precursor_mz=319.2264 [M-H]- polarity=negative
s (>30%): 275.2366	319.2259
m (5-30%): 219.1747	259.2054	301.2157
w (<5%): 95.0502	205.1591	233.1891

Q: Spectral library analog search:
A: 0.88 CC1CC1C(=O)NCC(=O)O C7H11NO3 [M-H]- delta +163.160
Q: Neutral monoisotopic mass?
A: 320.2351
Q: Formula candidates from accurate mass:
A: C18H31F3O (+3.0 ppm), C18H34F2S (-3.9 ppm), C20H32O3 (-4.6 ppm); 7 CHNOPSFCl formulas within 5 ppm
Q: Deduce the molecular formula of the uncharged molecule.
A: C20H32O3
Q: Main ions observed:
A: 301.2157 C20H29O2-, 275.2366 C19H31O-, 259.2054 C18H27O-, 219.1747 C15H23O-
Q: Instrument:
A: Orbitrap ID-X, MSn scans merged into one pseudo-MS2
Q: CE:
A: merged NCE 20/40/45/60
